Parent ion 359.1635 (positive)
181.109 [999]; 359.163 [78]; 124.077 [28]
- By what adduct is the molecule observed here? [M+H]+
- Which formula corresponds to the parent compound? C17H19FN6O2
- Annotation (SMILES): COC1CN(Cc2nc(Cc3cccc(F)c3)no2)CC1c1c[nH]nn1
- MS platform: Bruker timsTOF Pro 2
- Which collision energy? 20 eV
- Collision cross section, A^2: 181.5
